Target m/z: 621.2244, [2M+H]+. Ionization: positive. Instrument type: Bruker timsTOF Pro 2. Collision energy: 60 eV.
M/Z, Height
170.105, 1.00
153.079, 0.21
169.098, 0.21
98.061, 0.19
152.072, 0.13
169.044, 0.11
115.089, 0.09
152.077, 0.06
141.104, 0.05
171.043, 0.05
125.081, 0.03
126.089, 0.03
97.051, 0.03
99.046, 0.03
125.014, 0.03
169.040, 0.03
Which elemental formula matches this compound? C15H19ClN2O3
Give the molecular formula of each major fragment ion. 170.105 C8H14N2O2+, 169.098 C8H13N2O2+, 98.061 C5H8NO+
Molecular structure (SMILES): Cc1cc(Cl)ccc1OC(C)C(=O)NC1CCC(=O)NC1
